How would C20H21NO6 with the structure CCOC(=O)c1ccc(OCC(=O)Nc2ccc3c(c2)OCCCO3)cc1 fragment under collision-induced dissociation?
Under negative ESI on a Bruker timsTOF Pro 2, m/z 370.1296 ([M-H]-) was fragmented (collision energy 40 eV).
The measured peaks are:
92.0276[135]  93.0348[108]  136.0161[158]  137.0245[233]  165.0557[1000]  268.0993[33]
